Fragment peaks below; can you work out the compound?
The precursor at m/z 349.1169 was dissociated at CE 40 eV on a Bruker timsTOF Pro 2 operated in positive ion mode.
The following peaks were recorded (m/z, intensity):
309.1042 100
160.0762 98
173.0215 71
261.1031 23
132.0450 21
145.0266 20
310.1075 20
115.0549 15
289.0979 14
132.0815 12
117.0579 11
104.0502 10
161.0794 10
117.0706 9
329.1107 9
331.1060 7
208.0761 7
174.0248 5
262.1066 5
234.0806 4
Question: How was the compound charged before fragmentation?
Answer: [M+H]+
Question: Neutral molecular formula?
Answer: C18H15F3N2O2
Question: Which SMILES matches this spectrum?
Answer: O=C(Nc1cccc(N2CCCC2=O)c1)c1ccccc1C(F)(F)F
